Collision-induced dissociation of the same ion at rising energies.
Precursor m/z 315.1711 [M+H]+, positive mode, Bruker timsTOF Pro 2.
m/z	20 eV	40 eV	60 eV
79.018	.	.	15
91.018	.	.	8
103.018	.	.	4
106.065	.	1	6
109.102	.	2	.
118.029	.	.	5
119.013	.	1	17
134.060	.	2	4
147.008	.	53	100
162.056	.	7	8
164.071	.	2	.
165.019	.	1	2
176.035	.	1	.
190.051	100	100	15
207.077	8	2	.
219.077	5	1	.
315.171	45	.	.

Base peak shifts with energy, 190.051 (C10H8NO3+) first, then 147.008 (C8H3O3+) at the top of the ramp.
Formula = C18H22N2O3
Smiles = O=C1NCCOc2ccc(C(=O)N3CCC3C3CCCC3)cc21
